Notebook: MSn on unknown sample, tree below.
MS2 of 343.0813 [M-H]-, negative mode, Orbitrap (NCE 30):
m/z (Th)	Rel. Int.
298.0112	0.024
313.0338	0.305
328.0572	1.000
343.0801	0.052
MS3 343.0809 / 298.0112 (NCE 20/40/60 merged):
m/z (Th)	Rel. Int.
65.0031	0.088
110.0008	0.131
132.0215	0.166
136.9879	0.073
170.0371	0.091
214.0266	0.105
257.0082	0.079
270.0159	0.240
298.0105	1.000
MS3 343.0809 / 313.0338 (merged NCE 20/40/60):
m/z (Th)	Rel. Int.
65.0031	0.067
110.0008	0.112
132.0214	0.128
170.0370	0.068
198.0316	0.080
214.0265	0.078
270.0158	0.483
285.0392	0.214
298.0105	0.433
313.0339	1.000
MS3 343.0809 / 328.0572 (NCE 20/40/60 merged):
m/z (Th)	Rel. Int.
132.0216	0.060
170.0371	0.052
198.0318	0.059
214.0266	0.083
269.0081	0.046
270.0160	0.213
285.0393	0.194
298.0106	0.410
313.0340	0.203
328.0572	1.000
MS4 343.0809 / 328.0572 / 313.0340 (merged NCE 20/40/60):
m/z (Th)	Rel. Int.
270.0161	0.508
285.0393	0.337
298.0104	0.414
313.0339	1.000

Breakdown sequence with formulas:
C18H15O7-, minus C3H9 gives C15H6O7-
C18H15O7-, minus C2H6 gives C16H9O7-
C18H15O7-, minus CH3 gives C17H12O7-, minus CH3 gives C16H9O7-
- Neutral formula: C18H16O7
- NP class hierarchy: Shikimates and Phenylpropanoids; Flavonoids
- Compound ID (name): Eupatorin
- Proposed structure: COc1ccc(-c2cc(=O)c3c(O)c(OC)c(OC)cc3o2)cc1O
- Which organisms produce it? Salvia plebeia, Orthosiphon grandiflorus, Orthosiphon aristatus, among others
